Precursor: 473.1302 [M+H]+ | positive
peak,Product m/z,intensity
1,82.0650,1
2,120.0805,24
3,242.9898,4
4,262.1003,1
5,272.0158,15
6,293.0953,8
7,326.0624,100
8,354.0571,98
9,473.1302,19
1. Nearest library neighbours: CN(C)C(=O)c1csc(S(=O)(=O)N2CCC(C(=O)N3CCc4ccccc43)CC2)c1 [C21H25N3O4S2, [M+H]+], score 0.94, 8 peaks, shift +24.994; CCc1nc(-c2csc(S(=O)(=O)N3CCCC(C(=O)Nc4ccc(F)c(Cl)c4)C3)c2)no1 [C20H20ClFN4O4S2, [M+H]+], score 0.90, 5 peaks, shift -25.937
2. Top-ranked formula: C22H24N4O4S2
3. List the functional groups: amide; sulfonamide; benzene ring; piperidine; thiophene
4. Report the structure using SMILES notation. C(=O)(C1CCN(S(=O)(=O)c2cc(-c3noc(C)n3)sc2C)CC1)N1CCc2ccccc21
5. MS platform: Orbitrap ID-X
6. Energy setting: NCE 20
